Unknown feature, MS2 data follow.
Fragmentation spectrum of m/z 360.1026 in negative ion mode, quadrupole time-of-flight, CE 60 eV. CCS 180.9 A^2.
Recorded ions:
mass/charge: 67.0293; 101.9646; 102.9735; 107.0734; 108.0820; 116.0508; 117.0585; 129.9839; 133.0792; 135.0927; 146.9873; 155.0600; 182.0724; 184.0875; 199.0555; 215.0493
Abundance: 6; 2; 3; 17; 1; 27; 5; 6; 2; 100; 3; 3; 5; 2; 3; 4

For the [M-H]- case the neutral comes to 360.1026 + 1.0073 = 361.1099 Da.
Candidates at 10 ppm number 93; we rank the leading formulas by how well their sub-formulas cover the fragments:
C10H19N9O2S2 -1.2 ppm, 100%
C11H20N7O3PS +3.5 ppm, 100%
C17H19N3O4S +0.7 ppm, 99%
C16H17FN5O2P -1.4 ppm, 99%
Product-ion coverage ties C17H19N3O4S with C10H19N9O2S2; formula assigned as C17H19N3O4S (+0.7 ppm, RDBE 10).
Annotated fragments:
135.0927 C8H11N2-, loss of C9H7NO4S
129.9839 C3H2N2O2S-, loss of C14H16NO2
117.0585 C8H7N-, loss of C9H11N2O4S
116.0508 C8H6N-, loss of C9H12N2O4S
67.0293 C3H3N2-, loss of C14H15NO4S
Substructure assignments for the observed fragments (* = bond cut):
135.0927 *c1cnn(C2CCCC2)c1
129.9839 *n1cc(S(*)(=O)=O)cn1
117.0585 *c1cccc2c1N(*)CC2
116.0508 *c1cccc2c1N(*)CC2
The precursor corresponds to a C17H19N3O4S species with structure O=C(O)c1cccc2c1N(S(=O)(=O)c1cnn(C3CCCC3)c1)CC2.
